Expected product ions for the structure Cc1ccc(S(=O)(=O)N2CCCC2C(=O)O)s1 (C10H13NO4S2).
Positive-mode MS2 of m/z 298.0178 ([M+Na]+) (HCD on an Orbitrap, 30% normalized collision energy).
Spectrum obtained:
# peak_mz, Abund, Ion
138.994, 1.00, C2H5NO4S+
196.052, 0.13, 
46.065, 0.09, 
298.018, 0.07, C10H13NNaO4S2+
79.021, 0.07, 
192.961, 0.06, 
